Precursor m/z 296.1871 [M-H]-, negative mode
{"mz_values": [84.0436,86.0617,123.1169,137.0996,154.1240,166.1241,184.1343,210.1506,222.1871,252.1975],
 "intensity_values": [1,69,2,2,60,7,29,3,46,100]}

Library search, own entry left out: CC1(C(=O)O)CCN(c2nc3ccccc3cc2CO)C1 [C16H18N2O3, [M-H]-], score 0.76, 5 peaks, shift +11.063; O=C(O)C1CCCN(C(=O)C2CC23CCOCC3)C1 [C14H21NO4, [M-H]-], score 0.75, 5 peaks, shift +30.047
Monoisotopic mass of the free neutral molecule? 297.1940
Formulas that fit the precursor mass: C9H27N7O2S (-1.1 ppm), C16H27NO4 (+1.2 ppm), C9H24FN7O3 (+6.4 ppm); 12 CHNOPSFCl formulas within 10 ppm
Determine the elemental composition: C16H27NO4
From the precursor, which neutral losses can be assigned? CO2 (carbon dioxide) to 252.1975
functional_groups: carboxylic acid, amide, piperidine
Structure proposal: CC(C)(CC1CCOCC1)C(=O)N1CCCC(C(=O)O)C1
Name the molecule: 1-[2,2-dimethyl-3-(oxan-4-yl)propanoyl]piperidine-3-carboxylic acid
MS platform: Bruker timsTOF Pro 2
CE: 40 eV
Collision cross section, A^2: 172.6
